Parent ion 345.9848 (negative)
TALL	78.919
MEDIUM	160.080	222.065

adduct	[M-H]-
formula	C13H15BrClNO3
name	2-{[(2-bromo-3-chlorophenyl)methyl](methyl)carbamoyl}-2,2-dimethylacetic acid
smiles	CN(Cc1cccc(Cl)c1Br)C(=O)C(C)(C)C(=O)O
instrument	Bruker timsTOF Pro 2
collision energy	20 eV
ccs	170.3
